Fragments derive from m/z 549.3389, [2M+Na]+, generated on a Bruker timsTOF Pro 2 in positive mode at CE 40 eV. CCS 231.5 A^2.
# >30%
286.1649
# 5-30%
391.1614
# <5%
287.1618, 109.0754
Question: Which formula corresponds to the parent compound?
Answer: C13H21N5O
Question: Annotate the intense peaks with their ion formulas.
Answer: 286.1649 C13H21N5NaO+
Question: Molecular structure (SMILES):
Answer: Cc1c(CNc2nnc(CCC(C)C)o2)cnn1C
